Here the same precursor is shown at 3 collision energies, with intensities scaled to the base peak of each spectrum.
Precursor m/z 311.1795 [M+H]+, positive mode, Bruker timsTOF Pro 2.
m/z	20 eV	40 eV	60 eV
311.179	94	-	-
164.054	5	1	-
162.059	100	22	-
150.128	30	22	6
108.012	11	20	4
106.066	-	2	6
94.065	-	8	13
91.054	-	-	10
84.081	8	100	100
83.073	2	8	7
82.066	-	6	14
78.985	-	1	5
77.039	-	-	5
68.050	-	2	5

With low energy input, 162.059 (C6H12NO2S+) is the prominent product ion; with high energy input, 84.081 (C5H10N+) is.
Annotate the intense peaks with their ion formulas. 162.059 C6H12NO2S+; 150.128 C10H16N+; 108.012 C2H6NO2S+; 94.065 C6H8N+; 84.081 C5H10N+; 82.066 C5H8N+
Formula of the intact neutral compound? C16H26N2O2S
Structure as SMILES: CCCCc1ccc(NC2CCN(S(C)(=O)=O)CC2)cc1
